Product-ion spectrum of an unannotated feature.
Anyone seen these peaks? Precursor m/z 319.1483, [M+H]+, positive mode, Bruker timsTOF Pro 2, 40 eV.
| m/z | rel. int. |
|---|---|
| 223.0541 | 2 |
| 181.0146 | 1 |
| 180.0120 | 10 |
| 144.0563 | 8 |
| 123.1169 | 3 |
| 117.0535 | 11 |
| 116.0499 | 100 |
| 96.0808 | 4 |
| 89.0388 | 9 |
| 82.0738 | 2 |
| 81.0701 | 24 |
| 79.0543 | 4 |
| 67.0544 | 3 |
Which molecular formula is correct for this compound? C17H22N2O2S
2D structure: C12CCCCC1CC(C)N2S(=O)(=O)c1cc(C#N)ccc1C
